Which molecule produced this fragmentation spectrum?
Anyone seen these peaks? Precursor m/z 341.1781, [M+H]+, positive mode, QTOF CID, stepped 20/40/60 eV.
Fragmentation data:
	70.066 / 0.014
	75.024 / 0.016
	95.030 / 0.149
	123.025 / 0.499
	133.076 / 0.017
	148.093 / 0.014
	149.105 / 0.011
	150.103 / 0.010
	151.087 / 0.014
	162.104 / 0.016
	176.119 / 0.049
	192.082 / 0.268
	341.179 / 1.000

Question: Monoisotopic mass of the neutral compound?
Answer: 340.1699
Question: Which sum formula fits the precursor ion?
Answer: C19H22FN4O+
Question: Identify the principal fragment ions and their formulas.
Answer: 192.082 C11H11FNO+, 176.119 C10H14N3+, 123.025 C7H4FO+, 95.030 C6H4F+
Question: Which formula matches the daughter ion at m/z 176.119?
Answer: C10H14N3+
Question: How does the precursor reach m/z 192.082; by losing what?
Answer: C8H11N3
Question: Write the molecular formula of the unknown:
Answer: C19H21FN4O
Question: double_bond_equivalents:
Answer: 11
Question: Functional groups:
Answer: amide, benzene ring, piperazine, pyrimidine, aryl fluoride
Question: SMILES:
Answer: Cc1cc(N2CCN(C(=O)c3ccc(F)cc3)CC2)nc(C2CC2)n1
